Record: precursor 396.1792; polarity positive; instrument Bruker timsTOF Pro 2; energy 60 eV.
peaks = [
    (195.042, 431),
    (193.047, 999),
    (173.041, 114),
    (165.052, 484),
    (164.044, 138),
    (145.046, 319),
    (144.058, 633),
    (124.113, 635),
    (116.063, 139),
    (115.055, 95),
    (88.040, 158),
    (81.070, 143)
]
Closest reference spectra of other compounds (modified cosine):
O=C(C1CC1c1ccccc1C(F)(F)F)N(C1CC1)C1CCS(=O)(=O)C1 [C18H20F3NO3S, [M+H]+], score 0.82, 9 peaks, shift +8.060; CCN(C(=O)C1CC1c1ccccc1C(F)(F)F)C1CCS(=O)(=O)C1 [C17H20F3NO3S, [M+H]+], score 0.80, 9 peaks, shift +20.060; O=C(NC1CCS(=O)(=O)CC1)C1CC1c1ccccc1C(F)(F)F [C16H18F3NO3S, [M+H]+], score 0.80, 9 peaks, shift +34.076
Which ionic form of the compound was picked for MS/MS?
[M+H]+
What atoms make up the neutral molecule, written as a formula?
C21H24F3NO3
Mass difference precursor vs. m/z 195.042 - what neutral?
C10H19NO3
SMILES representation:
COC(=O)C1CC2CCCCC2N1C(=O)C1CC1c1ccccc1C(F)(F)F
